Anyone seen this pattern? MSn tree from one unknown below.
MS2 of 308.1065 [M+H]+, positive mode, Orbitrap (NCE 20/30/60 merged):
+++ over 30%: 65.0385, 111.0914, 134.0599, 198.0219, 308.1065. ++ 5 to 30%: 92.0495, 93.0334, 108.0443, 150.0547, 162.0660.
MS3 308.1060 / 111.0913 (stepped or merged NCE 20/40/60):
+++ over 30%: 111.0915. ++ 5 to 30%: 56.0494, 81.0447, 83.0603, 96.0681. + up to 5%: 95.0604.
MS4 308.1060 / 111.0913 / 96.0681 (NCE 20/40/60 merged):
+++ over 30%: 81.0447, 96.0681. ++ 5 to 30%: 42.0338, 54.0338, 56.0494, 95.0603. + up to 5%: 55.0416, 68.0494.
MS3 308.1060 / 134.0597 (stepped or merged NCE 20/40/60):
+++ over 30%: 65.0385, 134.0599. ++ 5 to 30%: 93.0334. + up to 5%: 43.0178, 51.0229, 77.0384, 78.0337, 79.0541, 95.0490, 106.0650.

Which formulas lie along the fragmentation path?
C14H18N3O3S+, minus C8H7NO3S gives C6H11N2+, minus CH3 gives C5H8N2+
C14H18N3O3S+, minus C6H10N2O2S gives C8H8NO+
formula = C14H17N3O3S
smiles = S(=O)(=O)(c1ccc(NC(C)=O)cc1)n1cc(C)nc1CC
